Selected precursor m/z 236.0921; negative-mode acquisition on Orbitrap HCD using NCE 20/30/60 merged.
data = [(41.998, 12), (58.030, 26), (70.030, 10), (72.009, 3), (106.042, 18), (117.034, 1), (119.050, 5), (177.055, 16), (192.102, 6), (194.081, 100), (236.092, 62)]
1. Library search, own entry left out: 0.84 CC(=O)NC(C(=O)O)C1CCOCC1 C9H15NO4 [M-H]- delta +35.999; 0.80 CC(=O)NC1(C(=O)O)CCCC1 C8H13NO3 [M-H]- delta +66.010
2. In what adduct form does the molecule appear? [M-H]-
3. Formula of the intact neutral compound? C12H15NO4
4. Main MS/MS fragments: 194.081 C10H12NO3-; 192.102 C11H14NO2-; 177.055 C10H9O3-; 119.050 C8H7O-; 106.042 C7H6O-; 70.030 C3H4NO-; 58.030 C2H4NO-; 41.998 CNO-
5. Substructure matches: carboxylic acid, amide, methoxy, benzene ring
6. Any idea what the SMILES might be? C(=O)(O)C(Cc1ccc(OC)cc1)NC(C)=O
7. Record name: 2-acetamido-3-(4-methoxyphenyl)propanoic Acid
